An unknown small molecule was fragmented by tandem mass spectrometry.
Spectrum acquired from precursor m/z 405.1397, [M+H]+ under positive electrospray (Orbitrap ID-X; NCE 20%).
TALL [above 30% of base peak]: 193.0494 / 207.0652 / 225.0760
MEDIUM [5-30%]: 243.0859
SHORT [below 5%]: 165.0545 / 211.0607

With [M+H]+ as the ion type, we get M = 405.1397 - 1.0073 = 404.1324.
Entry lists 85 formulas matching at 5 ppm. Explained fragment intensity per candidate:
C13H21ClN8O5 +0.2 ppm, 100%
C18H28O6S2 -0.8 ppm, 100%
C17H24O11 +1.4 ppm, 100%
C18H20N4O7 -1.9 ppm, 100%
Rather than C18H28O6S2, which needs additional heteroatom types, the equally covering C17H24O11 is selected (+1.4 ppm, RDBE 6).
Identify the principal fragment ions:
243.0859 C11H15O6+, loss of an anhydrohexose (C6H10O5)
225.0760 C11H13O5+, loss of a hexose (C6H12O6)
211.0607 C10H11O5+, loss of C7H14O6
207.0652 C11H11O4+, loss of C6H14O7
193.0494 C10H9O4+, loss of C7H16O7
165.0545 C9H9O3+, loss of C8H16O8
Identify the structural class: Lipids and lipid-like molecules > Prenol lipids > Terpene glycosides
What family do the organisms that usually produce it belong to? Verbenaceae
Solution: Hastatoside (C17H24O11), SMILES COC(=O)C1=COC(OC2OC(CO)C(O)C(O)C2O)C2C(C)CC(=O)C12O.
